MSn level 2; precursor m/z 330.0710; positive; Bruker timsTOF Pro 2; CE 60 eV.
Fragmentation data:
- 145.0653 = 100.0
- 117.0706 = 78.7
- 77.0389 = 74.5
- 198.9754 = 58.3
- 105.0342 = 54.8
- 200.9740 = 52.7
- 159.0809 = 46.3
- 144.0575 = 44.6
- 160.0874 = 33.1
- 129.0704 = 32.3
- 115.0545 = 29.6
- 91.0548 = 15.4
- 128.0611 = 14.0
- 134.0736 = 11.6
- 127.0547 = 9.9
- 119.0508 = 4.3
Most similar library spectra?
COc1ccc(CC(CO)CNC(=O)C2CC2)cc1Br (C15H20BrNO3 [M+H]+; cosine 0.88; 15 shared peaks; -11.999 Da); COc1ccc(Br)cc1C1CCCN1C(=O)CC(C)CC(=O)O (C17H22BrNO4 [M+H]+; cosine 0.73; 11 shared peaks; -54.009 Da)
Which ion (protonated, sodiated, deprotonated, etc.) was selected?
[M+H]+
Monoisotopic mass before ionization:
329.0627
Write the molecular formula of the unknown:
C14H20BrNO3
Annotated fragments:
198.9754 C8H8BrO+; 160.0874 C11H12O+; 159.0809 C11H11O+; 145.0653 C10H9O+; 144.0575 C10H8O+; 117.0706 C9H9+; 105.0342 C7H5O+; 77.0389 C6H5+
Compound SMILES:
CCC(=O)NCC(CO)Cc1ccc(OC)c(Br)c1
